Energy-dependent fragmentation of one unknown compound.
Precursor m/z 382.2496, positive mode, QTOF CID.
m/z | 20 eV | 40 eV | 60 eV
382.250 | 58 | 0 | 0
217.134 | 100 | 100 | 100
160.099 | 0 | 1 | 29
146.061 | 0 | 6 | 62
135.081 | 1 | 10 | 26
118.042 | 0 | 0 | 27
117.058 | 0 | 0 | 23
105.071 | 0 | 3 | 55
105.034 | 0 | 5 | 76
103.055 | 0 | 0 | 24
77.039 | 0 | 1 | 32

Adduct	[M+H]+
Formula	C23H31N3O2
Smiles	CCN1CCN(c2ccc(C(=O)N(C)CCc3ccccc3OC)cc2)CC1
